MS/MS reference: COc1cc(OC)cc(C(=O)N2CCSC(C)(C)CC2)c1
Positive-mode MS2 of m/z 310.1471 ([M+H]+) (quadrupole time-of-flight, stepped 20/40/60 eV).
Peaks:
165.0552 100% C9H9O3+
122.0367 34% C7H6O2+
137.0603 28% C8H9O2+
310.1480 21% C16H24NO3S+
77.0393 11% C6H5+
107.0132 9%
254.0852 7% C12H16NO3S+
107.0497 6% C7H7O+
79.0186 4% C5H3O+
92.0263 4% C6H4O+
242.0852 3% C11H16NO3S+
94.0419 3% C6H6O+
109.0653 3% C7H9O+
